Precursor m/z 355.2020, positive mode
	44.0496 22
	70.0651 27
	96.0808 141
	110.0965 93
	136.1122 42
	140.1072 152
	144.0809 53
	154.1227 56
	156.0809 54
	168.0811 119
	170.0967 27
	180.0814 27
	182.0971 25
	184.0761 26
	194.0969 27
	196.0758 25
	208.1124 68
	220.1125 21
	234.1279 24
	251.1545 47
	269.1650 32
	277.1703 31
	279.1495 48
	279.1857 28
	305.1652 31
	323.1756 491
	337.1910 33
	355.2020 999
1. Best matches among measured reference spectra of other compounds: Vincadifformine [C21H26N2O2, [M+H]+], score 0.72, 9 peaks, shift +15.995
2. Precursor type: [M+H]+
3. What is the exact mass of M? 354.1943
4. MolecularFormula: C21H26N2O3
5. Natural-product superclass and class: Alkaloids; Tryptophan alkaloids
6. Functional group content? ester, alcohol, methoxy, tertiary amine, aniline nitrogen, benzene ring, piperidine
7. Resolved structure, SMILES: COC(=O)C1=C2Nc3ccccc3C23CCN2CCCC(C(C)O)(C1)C23
8. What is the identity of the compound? Minovincinine
9. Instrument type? Orbitrap ID-X
10. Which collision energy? merged NCE 20/45/60
